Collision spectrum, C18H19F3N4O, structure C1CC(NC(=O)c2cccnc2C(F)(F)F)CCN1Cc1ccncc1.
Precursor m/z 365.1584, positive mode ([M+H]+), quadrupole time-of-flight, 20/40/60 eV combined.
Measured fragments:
```text
[80.050,14] "C5H6N+"
[92.050,17] "C6H6N+"
[146.022,12] "C6H3F3N+"
[174.017,21] "C7H3F3NO+"
[175.123,35] "C11H15N2+"
[243.074,20] "C11H10F3N2O+"
[286.118,7] "C13H15F3N3O+"
[365.159,100] "C18H20F3N4O+"
```
CCS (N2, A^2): 178.8
